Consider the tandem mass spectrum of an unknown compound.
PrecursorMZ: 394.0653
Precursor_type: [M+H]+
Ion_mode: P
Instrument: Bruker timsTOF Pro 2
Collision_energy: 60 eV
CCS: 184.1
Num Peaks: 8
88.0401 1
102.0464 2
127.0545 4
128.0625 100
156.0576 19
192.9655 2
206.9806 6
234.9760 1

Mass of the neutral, [M+H]+ basis: 394.0653 - 1.0073 = 393.0580 Da
Allowing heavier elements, C18H20BrNO4 fits at +1.2 ppm (RDBE 9).
What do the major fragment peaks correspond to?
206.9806 C10H8Br+, loss of C8H13NO4
156.0576 C11H8O+, loss of C7H13BrNO3
128.0625 C10H8+, loss of C8H13BrNO4
127.0545 C10H7+, loss of C8H14BrNO4
Answer: C18H20BrNO4, O=C(O)CN(C(=O)C1C2Cc3c(Br)cccc3C21)C1CCOCC1
